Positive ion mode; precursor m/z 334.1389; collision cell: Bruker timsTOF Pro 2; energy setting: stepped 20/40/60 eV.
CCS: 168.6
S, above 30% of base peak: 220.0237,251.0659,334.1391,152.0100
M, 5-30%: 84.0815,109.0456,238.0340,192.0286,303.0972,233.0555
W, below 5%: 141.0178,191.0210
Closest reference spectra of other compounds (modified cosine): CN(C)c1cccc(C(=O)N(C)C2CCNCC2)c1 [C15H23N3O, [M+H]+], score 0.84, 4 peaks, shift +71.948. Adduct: [M+H]+. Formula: C17H20FN3OS. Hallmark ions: 109.0456 = fluorobenzyl; 84.0815 = tetrahydropyridinium (piperidine type). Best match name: 1-{2-[(2-fluorophenyl)methyl]-1,3-thiazole-4-carbonyl}-N-methylpiperidin-4-amine. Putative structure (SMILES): CNC1CCN(C(=O)c2csc(Cc3ccccc3F)n2)CC1.
